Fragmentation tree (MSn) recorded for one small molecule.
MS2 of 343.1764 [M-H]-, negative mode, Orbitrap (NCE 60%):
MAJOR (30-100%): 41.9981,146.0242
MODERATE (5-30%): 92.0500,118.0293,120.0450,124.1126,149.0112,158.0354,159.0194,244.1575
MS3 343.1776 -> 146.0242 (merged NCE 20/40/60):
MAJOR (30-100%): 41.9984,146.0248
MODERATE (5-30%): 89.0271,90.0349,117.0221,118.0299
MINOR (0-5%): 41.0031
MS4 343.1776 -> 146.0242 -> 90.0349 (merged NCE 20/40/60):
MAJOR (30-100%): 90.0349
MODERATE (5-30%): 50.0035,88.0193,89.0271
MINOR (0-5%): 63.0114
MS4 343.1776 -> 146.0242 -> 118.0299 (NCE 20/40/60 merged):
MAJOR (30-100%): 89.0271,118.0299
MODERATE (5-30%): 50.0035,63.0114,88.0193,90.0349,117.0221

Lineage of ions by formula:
C18H23N4O3- -(C10H19N3O)-> C8H4NO2- -(C2O2)-> C6H4N-
C18H23N4O3- -(C10H19N3O)-> C8H4NO2- -(CO)-> C7H4NO-
Which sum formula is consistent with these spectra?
C18H24N4O3
Translate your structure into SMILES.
N1=C(c2ccc(NC(=O)N3CCC(C)C(C)(C)C3)cc2)OCC(=O)N1
